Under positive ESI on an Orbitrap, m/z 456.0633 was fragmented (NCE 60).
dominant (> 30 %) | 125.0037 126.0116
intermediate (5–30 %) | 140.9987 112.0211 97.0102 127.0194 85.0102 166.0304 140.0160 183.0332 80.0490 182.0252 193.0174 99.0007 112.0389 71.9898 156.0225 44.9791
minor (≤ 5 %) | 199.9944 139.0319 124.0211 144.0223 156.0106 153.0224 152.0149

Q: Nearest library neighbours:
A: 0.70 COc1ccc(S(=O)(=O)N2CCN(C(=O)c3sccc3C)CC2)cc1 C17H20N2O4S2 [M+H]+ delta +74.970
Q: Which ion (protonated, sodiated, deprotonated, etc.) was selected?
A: [M+H]+
Q: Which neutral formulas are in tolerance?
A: C16H17N5O7S2 (-2.0 ppm), C19H17Cl2F2N5S (+2.3 ppm), C16H21Cl2FN3O5P (-4.3 ppm); 175 CHNOPSFCl formulas within 5 ppm
Q: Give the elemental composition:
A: C16H17N5O7S2
Q: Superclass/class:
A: Beta lactams
Q: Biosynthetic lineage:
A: Amino acids and Peptides; β-lactams; Cephalosporins
Q: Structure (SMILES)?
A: CON=C(C(=O)NC1C(=O)N2C(C(=O)O)=C(COC(C)=O)CSC12)c1csc(N)n1
Q: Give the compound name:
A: cefotaxime
Q: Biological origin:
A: Melodinus khasianus, Melodinus cochinchinensis
